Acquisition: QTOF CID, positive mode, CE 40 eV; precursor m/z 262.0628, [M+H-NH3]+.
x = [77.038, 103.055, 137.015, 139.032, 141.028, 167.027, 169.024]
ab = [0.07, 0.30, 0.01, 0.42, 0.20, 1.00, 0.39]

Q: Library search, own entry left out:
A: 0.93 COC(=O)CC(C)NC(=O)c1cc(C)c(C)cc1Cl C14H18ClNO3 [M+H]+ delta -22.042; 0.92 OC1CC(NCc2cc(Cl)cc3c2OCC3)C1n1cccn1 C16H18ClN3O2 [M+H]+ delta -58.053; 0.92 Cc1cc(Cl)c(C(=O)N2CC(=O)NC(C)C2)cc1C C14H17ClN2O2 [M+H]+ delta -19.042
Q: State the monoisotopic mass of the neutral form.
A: 278.0822
Q: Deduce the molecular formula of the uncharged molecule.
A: C14H15ClN2O2
Q: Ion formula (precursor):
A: C14H13ClNO2+
Q: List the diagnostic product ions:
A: 77.038 = phenyl
Q: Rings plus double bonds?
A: 8
Q: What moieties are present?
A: amide; benzene ring; aryl chloride; alkyne
Q: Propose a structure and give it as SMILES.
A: C#CCC(NC(=O)c1cc(C)c(C)cc1Cl)C(N)=O
